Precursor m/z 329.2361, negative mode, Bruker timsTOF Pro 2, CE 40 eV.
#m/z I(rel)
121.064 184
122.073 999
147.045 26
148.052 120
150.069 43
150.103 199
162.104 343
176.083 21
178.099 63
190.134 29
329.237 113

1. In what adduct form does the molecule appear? [M-H]-
2. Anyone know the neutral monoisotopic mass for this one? 330.2420
3. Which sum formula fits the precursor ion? C19H29N4O-
4. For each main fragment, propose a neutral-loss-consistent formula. 178.099 C9H12N3O-; 162.104 C9H12N3-; 150.103 C8H12N3-; 150.069 C7H8N3O-; 148.052 C7H6N3O-; 122.073 C6H8N3-
5. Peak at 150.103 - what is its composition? C8H12N3-
6. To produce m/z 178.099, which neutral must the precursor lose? C10H17N
7. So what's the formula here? C19H30N4O
8. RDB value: 7
9. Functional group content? urea, pyrazole
10. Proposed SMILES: CCn1nc(NC(=O)N(CC2CCCCC2)C2CC2)cc1C1CC1
11. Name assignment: 1-(cyclohexylmethyl)-1-cyclopropyl-3-(5-cyclopropyl-1-ethyl-1H-pyrazol-3-yl)urea
